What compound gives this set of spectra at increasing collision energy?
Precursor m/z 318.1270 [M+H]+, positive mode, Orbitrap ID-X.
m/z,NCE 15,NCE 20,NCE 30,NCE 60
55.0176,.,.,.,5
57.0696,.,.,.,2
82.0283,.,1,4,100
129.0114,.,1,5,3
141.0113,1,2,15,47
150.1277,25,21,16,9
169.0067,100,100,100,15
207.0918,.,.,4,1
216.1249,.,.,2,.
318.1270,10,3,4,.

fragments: 169.0067 C6H5N2O2S+; 150.1277 C10H16N+; 141.0113 C5H5N2OS+
formula: C16H19N3O2S
smiles: c1(NC(=O)CSc2nccc(=O)[nH]2)ccc(C(C)(C)C)cc1
